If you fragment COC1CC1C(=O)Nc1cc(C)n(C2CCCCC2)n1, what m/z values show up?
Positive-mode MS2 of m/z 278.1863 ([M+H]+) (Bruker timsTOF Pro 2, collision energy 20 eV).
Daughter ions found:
ABUNDANT (30-100%) at m/z 164.0824 [C8H10N3O+],246.1605 [C14H20N3O+],278.1870 [C15H24N3O2+].
LESS ABUNDANT (5-30%) at m/z 136.0875 [C7H10N3+],196.1085 [C9H14N3O2+].
LOW ABUNDANCE (0-5%) at m/z 99.0444 [C5H7O2+],180.1501 [C10H18N3+],218.1647 [C13H20N3+].
